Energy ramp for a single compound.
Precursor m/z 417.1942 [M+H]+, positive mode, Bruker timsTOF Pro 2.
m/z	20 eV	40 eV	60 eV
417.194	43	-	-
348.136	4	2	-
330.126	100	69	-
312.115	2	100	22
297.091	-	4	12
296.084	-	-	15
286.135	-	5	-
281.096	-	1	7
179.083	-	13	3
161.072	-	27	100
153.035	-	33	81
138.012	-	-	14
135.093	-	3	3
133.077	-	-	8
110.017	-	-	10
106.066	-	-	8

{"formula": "C21H25FN4O4", "smiles": "c1ccc(OC)c(C(=O)NCC2CCn3ncc(C(=O)N4CCOCC4)c3C2)c1F"}
